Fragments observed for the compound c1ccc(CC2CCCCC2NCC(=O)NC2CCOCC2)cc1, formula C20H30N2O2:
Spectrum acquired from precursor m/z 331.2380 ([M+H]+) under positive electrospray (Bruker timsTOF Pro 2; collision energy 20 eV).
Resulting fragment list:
331.238:100 224.086:24 202.160:5 198.107:3 159.114:60 105.070:3 102.092:5 91.055:5
Collision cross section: 187.3
